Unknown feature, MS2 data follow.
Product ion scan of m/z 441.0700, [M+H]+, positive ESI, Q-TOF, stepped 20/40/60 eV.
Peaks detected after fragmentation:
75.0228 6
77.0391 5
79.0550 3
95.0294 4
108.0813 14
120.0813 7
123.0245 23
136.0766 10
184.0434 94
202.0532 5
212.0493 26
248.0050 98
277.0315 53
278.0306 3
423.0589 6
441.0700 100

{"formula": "C17H17FN4O5S2", "smiles": "CN(C)S(=O)(=O)c1ccc(S(=O)(=O)NCc2noc(-c3cccc(F)c3)n2)cc1"}
